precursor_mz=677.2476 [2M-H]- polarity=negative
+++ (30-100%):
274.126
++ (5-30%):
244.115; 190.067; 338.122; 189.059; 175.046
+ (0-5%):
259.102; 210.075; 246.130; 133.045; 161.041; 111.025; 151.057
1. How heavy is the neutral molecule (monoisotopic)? 339.1282
2. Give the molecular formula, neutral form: C17H19F2NO4
3. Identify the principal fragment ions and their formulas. 246.130 C15H17FNO-; 244.115 C15H15FNO-; 190.067 C11H9FNO-
4. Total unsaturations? 8
5. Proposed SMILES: O=C(C1CC1c1c(F)cccc1F)N(CC(=O)O)C1CCOCC1
6. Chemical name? 2-{1-[2-(2,6-difluorophenyl)cyclopropyl]-N-(oxan-4-yl)formamido}acetic acid
7. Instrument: Bruker timsTOF Pro 2
8. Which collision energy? 60 eV
9. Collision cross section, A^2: 247.3
